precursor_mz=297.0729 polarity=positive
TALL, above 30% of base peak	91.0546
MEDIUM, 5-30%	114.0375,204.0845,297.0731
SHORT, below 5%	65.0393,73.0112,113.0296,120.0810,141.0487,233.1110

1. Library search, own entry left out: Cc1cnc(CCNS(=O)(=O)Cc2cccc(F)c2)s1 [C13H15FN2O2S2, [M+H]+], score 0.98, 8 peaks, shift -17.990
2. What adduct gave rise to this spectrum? [M+H]+
3. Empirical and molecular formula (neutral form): C13H16N2O2S2
4. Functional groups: sulfonamide; benzene ring; thiazole
5. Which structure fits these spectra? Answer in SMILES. Cc1cnc(CCNS(=O)(=O)Cc2ccccc2)s1
6. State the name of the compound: N-[2-(5-methyl-1,3-thiazol-2-yl)ethyl]-1-phenylmethanesulfonamide
7. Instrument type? Bruker timsTOF Pro 2
8. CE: 20/40/60 eV combined
9. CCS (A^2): 164.4
